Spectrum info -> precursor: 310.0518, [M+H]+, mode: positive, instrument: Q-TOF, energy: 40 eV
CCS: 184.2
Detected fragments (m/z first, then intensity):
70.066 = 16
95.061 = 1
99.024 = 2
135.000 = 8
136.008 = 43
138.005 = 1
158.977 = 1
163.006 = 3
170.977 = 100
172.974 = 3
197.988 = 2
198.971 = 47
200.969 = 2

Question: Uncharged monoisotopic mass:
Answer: 309.0436
Question: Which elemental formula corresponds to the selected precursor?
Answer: C14H14Cl2N3O+
Question: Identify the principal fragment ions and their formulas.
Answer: 170.977 C8H5Cl2+; 136.008 C8H5Cl+; 135.000 C8H4Cl+; 70.066 C4H8N+
Question: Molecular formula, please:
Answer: C14H13Cl2N3O
Question: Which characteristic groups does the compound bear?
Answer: primary amine, benzene ring, aryl chloride
Question: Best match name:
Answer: 1-{5-[2-(2,5-dichlorophenyl)ethenyl]-1,2,4-oxadiazol-3-yl}cyclobutan-1-amine
Question: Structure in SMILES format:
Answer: c1(Cl)ccc(Cl)cc1C=Cc1nc(C2(N)CCC2)no1
